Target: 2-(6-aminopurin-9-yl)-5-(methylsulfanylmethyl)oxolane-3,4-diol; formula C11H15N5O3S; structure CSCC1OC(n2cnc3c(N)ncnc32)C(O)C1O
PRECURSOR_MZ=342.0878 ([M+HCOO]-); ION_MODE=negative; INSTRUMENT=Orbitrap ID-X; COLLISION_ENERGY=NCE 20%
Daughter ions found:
134.0470 (100, C5H4N5-), 44.9979 (71), 296.0807 (9), 180.0754 (3)
